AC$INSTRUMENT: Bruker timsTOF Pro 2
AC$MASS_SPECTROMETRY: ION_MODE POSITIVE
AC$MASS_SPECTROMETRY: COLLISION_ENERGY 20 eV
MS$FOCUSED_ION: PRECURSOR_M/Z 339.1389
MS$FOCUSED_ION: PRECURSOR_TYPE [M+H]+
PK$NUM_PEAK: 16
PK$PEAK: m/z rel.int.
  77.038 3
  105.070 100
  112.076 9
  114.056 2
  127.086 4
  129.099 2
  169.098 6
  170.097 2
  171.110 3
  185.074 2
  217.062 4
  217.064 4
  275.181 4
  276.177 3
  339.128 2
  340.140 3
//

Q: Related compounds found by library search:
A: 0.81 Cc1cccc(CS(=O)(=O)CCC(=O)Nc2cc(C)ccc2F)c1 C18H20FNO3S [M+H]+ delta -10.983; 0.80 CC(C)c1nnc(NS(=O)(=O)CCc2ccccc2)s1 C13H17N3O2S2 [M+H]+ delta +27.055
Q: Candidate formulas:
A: C8H18F4N6O4 (-2.8 ppm), C16H22N2O4S (+4.7 ppm), C11H20F2N6O2S (-6.0 ppm); 64 CHNOPSFCl formulas within 10 ppm
Q: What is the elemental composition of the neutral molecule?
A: C16H22N2O4S
Q: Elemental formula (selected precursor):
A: C16H23N2O4S+
Q: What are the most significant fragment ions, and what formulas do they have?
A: 169.098 C8H13N2O2+; 127.086 C6H11N2O+; 112.076 C6H10NO+; 105.070 C8H9+
Q: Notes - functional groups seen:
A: amide, sulfone, benzene ring, piperidine
Q: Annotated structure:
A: Cc1ccccc1CS(=O)(=O)CC(=O)N1CCC(C(N)=O)CC1
